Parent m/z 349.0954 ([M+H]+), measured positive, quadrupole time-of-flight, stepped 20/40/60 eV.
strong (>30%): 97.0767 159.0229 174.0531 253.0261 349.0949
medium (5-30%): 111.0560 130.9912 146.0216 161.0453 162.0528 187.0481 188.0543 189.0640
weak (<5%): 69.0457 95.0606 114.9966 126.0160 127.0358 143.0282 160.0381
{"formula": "C13H15F3N4O2S", "smiles": "CCn1cc(S(=O)(=O)NCCc2ccc(C(F)(F)F)cn2)cn1"}
